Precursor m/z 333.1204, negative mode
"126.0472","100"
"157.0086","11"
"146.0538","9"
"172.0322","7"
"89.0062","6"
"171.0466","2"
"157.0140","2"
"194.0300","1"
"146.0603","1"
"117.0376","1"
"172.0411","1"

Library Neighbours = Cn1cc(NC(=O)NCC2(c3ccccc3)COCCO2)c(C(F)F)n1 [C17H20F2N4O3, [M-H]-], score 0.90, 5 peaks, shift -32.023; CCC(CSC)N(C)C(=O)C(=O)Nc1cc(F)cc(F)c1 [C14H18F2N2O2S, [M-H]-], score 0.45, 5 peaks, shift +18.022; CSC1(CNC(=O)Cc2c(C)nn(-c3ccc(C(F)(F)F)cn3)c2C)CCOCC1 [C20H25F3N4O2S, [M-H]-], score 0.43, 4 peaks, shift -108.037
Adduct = [M-H]-
Neutral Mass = 334.1275
Formula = C13H20F2N4O2S
Fragments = 172.0322 C6H4F2N3O-; 146.0538 C5H6F2N3-; 126.0472 C5H5FN3-; 89.0062 C3H5OS-
Groups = urea; thioether; pyrazole
Smiles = Cn1cc(NC(=O)NCCOC2CCSCC2)c(C(F)F)n1
Instrument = Bruker timsTOF Pro 2
Collision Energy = 40 eV
Ccs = 177.4
